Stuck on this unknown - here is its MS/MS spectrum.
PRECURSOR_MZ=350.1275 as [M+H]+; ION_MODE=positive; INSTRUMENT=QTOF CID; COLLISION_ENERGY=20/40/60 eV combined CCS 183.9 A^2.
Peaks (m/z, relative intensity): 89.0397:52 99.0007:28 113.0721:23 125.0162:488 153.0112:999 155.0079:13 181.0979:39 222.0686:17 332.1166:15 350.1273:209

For [M+H]+ the neutral molecule weighs 350.1275 - 1.0073 = 349.1202.
Of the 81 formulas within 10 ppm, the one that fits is C17H20ClN3O3 (+2.6 ppm, RDBE 9).
Fragment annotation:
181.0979 C9H13N2O2+, loss of C8H8ClNO
153.0112 C8H6ClO+, loss of C9H15N3O2
125.0162 C7H6Cl+, loss of C10H15N3O3; chlorobenzyl
89.0397 C7H5+, loss of C10H16ClN3O3
Fragment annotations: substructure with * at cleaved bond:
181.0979 *C1COCC1Oc1cnn(CC)c1
153.0112 *C(=O)c1cccc(Cl)c1C
125.0162 *c1cccc(Cl)c1C
89.0397 *c1cccc(*)c1C
This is 3-chloro-N-[(3S,4S)-4-[(1-ethyl-1H-pyrazol-4-yl)oxy]oxolan-3-yl]-2-methylbenzamide (C17H20ClN3O3): CCn1cc(OC2COCC2NC(=O)c2cccc(Cl)c2C)cn1
